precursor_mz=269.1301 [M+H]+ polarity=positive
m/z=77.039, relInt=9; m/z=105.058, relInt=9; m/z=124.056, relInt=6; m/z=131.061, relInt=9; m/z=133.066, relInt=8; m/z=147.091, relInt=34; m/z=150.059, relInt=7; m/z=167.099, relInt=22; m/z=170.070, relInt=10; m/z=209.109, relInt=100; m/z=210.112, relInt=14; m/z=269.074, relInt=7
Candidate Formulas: C13H17FN2O3 (+1.9 ppm), C10H22Cl2N4 (+2.5 ppm), C11H19F3N2S (+2.7 ppm), C13H20ClF3 (+8.4 ppm); 20 CHNOPSFCl formulas within 10 ppm
Formula: C13H17FN2O3
Fragments: 167.099 C9H12FN2+; 150.059 C8H7FN2+; 124.056 C7H7FN+
Groups: ester; amide; methoxy; aniline nitrogen; benzene ring; aryl fluoride
Smiles: CC(=O)Nc1cc(NC(CC)C(=O)OC)ccc1F
Instrument: Bruker timsTOF Pro 2
Collision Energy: stepped 20/40/60 eV
Ccs: 160.8
